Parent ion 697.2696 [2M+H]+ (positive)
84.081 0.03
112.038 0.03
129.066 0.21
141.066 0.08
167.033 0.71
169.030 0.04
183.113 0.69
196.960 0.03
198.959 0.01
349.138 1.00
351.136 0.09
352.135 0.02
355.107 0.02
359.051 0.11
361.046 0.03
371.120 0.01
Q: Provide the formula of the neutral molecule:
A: C18H21FN2O2S
Q: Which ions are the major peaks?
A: 183.113 C9H15N2O2+, 141.066 C6H9N2O2+, 129.066 C5H9N2O2+
Q: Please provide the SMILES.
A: C(=O)(NC1CCSc2c(F)cccc21)C1CC(=O)N(CC2CC2)C1
Q: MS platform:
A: Bruker timsTOF Pro 2
Q: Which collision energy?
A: 40 eV
Q: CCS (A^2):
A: 252.6
